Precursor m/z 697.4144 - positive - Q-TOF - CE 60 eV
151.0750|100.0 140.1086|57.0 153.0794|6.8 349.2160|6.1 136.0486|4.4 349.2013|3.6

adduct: [2M+H]+
formula: C19H28N2O4
precursor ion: C38H57N4O8+
groups: amide, alcohol, methoxy, tertiary amine, benzene ring
smiles: C(c1ccc(OC)c(OC)c1)N(C)C(=O)C(C)N1CC(O)(C2CC2)C1
name: 2-(3-cyclopropyl-3-hydroxyazetidin-1-yl)-N-[(3,4-dimethoxyphenyl)methyl]-N-methylpropanamide
